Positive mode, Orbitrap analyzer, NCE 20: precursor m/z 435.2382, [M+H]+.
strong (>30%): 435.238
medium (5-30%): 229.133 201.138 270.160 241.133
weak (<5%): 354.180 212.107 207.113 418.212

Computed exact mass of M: 434.2318. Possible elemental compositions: C20H31ClN8O (0.0 ppm), C22H34ClF3N2O (-0.6 ppm), C25H30N4O3 (-2.0 ppm), C20H38F4OS2 (+2.1 ppm), C17H32ClFN8O2 (-2.7 ppm); 56 CHNOPSFCl formulas within 5 ppm. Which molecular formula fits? C25H30N4O3. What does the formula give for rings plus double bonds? 13. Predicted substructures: amide, lactam, methoxy, tertiary amine, benzene ring, piperidine. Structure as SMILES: COc1cccc(CNC(=O)CN2CCC3(CC2)N=C(c2ccc(C)c(C)c2)C(=O)N3)c1.
